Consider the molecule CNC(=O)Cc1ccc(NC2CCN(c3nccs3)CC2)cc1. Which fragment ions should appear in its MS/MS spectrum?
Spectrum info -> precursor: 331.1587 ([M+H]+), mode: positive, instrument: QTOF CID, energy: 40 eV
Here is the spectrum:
small peaks: 86.007 [C3H4NS+]. mid-size peaks: 139.033 [C6H7N2S+]. big peaks: 167.065 [C8H11N2S+] / 113.018 [C4H5N2S+].
